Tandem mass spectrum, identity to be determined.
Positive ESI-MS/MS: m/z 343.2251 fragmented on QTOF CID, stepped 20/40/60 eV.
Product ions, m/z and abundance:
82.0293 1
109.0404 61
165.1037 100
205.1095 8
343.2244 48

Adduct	[M+H]+
Precursor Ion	C18H27N6O+
Fragments	205.1095 C10H13N4O+; 165.1037 C9H13N2O+; 109.0404 C5H5N2O+
Formula	C18H26N6O
Groups	amide; aniline nitrogen; piperidine; pyrazole; pyrimidine
Smiles	C1C(c2ccnc(N)n2)CCCN1C(=O)c1cnn(CCCC)c1C
Name	4-[1-(1-butyl-5-methyl-1H-pyrazole-4-carbonyl)piperidin-3-yl]pyrimidin-2-amine
